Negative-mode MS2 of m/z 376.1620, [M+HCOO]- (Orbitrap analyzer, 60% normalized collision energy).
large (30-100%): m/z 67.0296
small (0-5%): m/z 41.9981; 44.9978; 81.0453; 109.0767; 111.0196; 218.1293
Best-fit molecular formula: C16H21N5O3. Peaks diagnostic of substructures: 41.9981 = cyanate. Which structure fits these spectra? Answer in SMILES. CCCc1cc(C(=O)N2CCC(n3cc(C(=O)O)cn3)CC2)n[nH]1.
